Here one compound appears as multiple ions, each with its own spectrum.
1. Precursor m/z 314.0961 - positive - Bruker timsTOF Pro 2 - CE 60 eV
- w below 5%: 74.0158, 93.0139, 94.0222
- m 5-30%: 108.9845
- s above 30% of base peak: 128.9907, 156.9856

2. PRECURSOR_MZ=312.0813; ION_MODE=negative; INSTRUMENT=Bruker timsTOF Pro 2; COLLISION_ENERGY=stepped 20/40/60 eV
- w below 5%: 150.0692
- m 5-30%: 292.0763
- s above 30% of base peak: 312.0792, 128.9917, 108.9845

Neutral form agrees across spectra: 313.0888 from 314.0961 as [M+H]+, 313.0886 from 312.0813 as [M-H]-.
Suggest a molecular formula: C15H17ClFNO3
Which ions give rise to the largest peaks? from the [M+H]+ precursor, 156.9856 C7H3ClFO+; 128.9907 C6H3ClF+
Give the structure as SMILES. O=C(O)CCC1CCCCN1C(=O)c1ccc(Cl)cc1F
